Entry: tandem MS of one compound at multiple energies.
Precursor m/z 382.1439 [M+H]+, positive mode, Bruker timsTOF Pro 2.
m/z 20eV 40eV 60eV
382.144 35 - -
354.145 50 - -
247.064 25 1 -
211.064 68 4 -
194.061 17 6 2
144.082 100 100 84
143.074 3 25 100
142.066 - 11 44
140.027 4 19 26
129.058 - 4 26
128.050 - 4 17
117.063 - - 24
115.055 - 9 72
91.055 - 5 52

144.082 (C10H10N+) is most intense at low collision energy but is overtaken by 143.074 (C10H9N+) at high collision energy.
FRAGMENTS: 211.064 C10H12ClN2O+; 144.082 C10H10N+; 143.074 C10H9N+; 142.066 C10H8N+; 140.027 C7H7ClN+; 129.058 C9H7N+; 128.050 C9H6N+; 91.055 C7H7+
FORMULA: C20H20ClN5O
SMILES: Cc1ccccc1-n1cc(CN2CCNC(=O)C2c2ccccc2Cl)nn1
